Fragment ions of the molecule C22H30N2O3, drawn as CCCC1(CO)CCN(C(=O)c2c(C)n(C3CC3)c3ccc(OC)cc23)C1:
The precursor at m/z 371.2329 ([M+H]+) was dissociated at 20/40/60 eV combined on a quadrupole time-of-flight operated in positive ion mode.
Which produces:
109.1017  4.3,
127.1123  3.3,
157.0891  2.8,
170.1183  16.9,
172.0403  15.3,
187.0636  20.9,
228.1029  74.3,
371.2349  100.0
CCS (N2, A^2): 191.8
